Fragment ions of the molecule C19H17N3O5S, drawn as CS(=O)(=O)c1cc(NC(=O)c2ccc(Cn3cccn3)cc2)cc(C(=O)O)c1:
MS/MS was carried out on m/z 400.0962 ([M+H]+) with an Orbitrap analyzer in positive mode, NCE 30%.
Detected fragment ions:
| mass/charge | rel. int. |
| ----- | ----- |
| 118.041 | 84 |
| 185.071 | 3 |
| 253.073 | 5 |
| 304.064 | 11 |
| 332.059 | 100 |
| 350.069 | 66 |
| 382.085 | 3 |
| 400.096 | 8 |
